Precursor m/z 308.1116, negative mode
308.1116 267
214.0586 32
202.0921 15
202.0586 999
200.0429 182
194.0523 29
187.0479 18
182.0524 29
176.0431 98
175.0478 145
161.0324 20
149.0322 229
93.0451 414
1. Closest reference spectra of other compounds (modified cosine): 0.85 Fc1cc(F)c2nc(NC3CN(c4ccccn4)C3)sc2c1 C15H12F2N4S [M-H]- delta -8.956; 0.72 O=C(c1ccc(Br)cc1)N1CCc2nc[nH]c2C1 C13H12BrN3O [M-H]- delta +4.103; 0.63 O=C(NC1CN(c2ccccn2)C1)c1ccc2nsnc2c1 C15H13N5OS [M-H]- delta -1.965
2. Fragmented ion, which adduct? [M-H]-
3. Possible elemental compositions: C19H19NOS (+0.5 ppm), C11H15N7O4 (+1.0 ppm), C7H19F3N5O3P (+3.6 ppm), C14H14F3N5 (-4.1 ppm); 17 CHNOPSFCl formulas within 5 ppm
4. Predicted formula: C14H14F3N5
5. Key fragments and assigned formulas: 214.0586 C9H7F3N3-, 202.0586 C8H7F3N3-, 200.0429 C8H5F3N3-, 176.0431 C6H5F3N3-, 175.0478 C7H6F3N2-, 149.0322 C5H4F3N2-, 93.0451 C5H5N2-
6. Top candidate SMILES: Cc1nc(NC2CN(c3ccccn3)C2)cc(C(F)(F)F)n1
7. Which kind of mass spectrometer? Orbitrap ID-X
8. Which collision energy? NCE 30%
